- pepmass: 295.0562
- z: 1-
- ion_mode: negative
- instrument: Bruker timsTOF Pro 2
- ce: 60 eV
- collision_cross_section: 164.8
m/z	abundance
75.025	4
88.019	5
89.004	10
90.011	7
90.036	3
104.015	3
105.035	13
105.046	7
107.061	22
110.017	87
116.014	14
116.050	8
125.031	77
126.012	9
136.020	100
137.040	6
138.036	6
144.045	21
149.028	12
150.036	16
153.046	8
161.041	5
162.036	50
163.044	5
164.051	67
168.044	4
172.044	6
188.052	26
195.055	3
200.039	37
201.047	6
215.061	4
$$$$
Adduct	[M-H]-
Formula	C13H13FN2O3S
Smiles	COc1cc(S(=O)(=O)Nc2ncccc2C)ccc1F
